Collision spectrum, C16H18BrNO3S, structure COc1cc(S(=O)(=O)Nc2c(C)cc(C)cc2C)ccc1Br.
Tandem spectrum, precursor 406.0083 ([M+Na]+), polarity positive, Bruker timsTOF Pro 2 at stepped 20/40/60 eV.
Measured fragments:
[135.1054,1000]  [406.0066,457]  [134.0948,114]  [134.0985,114]  [120.0790,91]  [147.0445,40]  [120.0860,33]  [183.0677,29]  [85.0280,22]
